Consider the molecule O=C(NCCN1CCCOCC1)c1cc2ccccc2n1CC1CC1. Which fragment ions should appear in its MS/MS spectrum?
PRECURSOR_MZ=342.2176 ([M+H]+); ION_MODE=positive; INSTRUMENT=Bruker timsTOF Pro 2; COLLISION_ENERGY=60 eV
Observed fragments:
abundant	128.0552; 130.0660; 144.0453; 154.0660; 155.0736; 156.0450; 156.0812; 170.0971
CCS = 185.1
